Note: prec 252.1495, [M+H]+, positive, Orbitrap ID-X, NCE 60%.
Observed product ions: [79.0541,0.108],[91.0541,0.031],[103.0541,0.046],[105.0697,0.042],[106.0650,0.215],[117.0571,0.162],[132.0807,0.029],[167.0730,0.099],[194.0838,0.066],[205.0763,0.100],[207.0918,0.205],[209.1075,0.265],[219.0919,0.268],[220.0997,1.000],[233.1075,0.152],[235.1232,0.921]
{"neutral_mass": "251.1422", "precursor_ion": "C16H18N3+", "formula": "C16H17N3", "rdbe": "10", "smiles": "C(C)(N)c1nc2cccc(C)c2n1-c1ccccc1", "name": "(R)-1-(7-METHYL-1-PHENYL-1H-BENZO[D]IMIDAZOL-2-YL)ETHANAMINE"}
